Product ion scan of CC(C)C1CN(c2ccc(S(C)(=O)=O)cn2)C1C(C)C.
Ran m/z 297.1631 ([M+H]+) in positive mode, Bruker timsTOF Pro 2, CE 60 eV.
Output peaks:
m/e: 78.034 79.041 93.045 94.053 105.045 106.053 119.061 185.039
rel. int.: 25 12 2 8 7 100 3 12
label: [C5H4N+] [C5H5N+] [C5H5N2+] [C5H6N2+] [C6H5N2+] [C6H6N2+] - -
